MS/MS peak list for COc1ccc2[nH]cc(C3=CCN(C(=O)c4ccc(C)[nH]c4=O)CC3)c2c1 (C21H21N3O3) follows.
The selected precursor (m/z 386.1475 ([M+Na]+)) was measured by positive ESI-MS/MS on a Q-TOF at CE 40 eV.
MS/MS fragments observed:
strong (>30%): 158.0215
medium (5-30%): 187.0460 212.1078
weak (<5%): 159.0803 161.0326 173.0918 173.0957 175.0445 175.0497 189.0615 200.0519 227.0699
